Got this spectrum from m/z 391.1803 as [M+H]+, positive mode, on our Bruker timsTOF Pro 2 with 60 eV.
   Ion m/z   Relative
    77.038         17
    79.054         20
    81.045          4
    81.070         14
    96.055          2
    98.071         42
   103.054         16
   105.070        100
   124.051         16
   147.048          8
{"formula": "C19H26N4O3S", "smiles": "Cc1cn(C(C)c2ccccc2)nc1NC(=O)NCC1CCS(=O)(=O)CC1"}
